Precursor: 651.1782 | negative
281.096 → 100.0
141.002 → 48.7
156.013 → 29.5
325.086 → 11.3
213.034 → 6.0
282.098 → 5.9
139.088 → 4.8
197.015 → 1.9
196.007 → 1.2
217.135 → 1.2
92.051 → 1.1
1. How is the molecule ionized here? [2M-H]-
2. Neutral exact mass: 326.0936
3. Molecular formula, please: C14H18N2O5S
4. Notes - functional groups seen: carboxylic acid; amide; sulfonamide; benzene ring
5. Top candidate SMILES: CCC1CC1NC(=O)CNS(=O)(=O)c1ccc(C(=O)O)cc1
6. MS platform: Bruker timsTOF Pro 2
7. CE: 60 eV
8. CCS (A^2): 238.1
